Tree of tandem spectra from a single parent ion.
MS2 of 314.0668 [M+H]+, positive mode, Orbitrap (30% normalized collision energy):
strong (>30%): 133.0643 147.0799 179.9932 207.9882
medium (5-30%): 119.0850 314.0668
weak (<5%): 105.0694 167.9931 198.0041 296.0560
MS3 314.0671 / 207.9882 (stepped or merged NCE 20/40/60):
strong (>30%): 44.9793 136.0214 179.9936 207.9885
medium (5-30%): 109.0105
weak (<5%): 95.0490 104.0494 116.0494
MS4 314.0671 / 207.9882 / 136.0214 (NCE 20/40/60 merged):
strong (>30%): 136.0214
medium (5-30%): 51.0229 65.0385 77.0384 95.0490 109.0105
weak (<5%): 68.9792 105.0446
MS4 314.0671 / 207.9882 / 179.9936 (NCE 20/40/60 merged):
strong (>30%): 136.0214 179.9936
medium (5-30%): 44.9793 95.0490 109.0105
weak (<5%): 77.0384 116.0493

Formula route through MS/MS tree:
C17H16NOS2+, minus C8H10 gives C9H6NOS2+, minus C2OS gives C7H6NS+
C17H16NOS2+, minus C8H10 gives C9H6NOS2+, minus CO gives C8H6NS2+
Q: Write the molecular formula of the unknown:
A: C17H15NOS2
Q: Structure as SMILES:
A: Cc1ccc(C(=O)CSc2nc3ccccc3s2)c(C)c1
